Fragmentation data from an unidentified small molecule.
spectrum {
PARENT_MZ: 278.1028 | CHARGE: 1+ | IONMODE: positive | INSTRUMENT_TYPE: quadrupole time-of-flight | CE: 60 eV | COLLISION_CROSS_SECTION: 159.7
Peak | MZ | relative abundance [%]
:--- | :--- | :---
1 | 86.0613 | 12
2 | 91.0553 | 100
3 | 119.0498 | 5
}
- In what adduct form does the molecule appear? [M+H]+
- Chemical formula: C14H15NO5
- Inferred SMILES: O=C(O)C1COCCN1C(=O)C1Cc2ccccc2O1
